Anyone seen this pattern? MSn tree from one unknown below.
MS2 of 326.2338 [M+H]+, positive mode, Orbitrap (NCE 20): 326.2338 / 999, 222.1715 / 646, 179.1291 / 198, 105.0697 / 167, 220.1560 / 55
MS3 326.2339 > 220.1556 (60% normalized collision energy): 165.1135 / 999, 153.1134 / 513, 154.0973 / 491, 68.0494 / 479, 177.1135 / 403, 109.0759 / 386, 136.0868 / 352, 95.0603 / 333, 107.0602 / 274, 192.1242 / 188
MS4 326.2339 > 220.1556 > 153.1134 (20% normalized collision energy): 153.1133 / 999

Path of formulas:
C19H28N5+ -(C8H10)-> C11H18N5+ -(C4H5N)-> C7H13N4+
Determine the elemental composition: C19H27N5
Substance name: N,N,6-trimethyl-2-[4-(1-phenylethyl)piperazin-1-yl]pyrimidin-4-amine
Putative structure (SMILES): Cc1cc(N(C)C)nc(N2CCN(C(C)c3ccccc3)CC2)n1
